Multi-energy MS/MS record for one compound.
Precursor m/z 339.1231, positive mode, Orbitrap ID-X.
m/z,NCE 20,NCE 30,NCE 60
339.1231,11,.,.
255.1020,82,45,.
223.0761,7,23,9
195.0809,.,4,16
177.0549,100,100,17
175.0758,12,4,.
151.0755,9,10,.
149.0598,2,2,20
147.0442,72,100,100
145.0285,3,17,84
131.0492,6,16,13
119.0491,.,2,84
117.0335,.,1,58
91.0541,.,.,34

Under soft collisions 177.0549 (C10H9O3+) leads; under hard collisions 147.0442 (C9H7O2+) leads.
- What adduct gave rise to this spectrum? [M+H]+
- Which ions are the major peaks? 195.0809 C14H11O+, 177.0549 C10H9O3+, 175.0758 C11H11O2+, 151.0755 C9H11O2+, 149.0598 C9H9O2+, 147.0442 C9H7O2+, 145.0285 C9H5O2+, 131.0492 C9H7O+
- From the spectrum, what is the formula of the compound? C20H18O5
- Classify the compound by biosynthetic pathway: Shikimates and Phenylpropanoids; Diarylheptanoids; Linear diarylheptanoids
- Any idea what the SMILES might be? c1cc(C=CC(=O)CC(=O)C=Cc2ccc(O)cc2)cc(OC)c1O
- State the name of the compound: Demethoxycurcumin
- Taxa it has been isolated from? Curcuma longa, Etlingera elatior, Curcuma xanthorrhiza, Curcuma mangga and others
